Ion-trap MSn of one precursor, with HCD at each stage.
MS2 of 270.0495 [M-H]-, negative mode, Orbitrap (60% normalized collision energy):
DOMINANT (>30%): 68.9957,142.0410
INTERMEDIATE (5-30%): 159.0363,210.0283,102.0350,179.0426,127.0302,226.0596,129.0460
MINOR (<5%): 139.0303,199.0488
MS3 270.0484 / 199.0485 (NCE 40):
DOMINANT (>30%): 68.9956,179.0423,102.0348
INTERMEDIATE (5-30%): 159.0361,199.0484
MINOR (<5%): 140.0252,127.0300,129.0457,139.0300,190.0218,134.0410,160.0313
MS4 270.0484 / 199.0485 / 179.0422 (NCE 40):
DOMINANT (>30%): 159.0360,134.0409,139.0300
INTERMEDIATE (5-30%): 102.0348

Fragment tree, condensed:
C11H7F3N3O2-, minus C2HNO2 gives C9H6F3N2-, minus FH gives C9H5F2N2-
Q: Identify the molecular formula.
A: C11H8F3N3O2
Q: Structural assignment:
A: FC(F)(F)c1nc(NCC(=O)O)c2ccccc2n1
Q: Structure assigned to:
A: 2-{[2-(trifluoromethyl)quinazolin-4-yl]amino}acetic acid
